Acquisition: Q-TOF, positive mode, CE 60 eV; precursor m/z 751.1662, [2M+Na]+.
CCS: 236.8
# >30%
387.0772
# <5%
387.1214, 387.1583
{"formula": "C17H14F2N2O5"}
